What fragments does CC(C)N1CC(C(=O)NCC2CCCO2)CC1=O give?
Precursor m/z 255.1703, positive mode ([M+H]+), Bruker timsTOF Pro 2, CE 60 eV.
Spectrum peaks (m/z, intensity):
{"mzs": [65.0388, 67.0543, 71.0497, 72.0453, 72.0818, 82.0283, 83.0138, 84.0448, 84.0818, 85.0654, 94.0654, 100.0403, 102.0915, 110.0974, 111.0552, 112.0399],
 "intensities": [4, 10, 3, 4, 11, 3, 5, 100, 7, 12, 7, 4, 2, 2, 2, 8]}
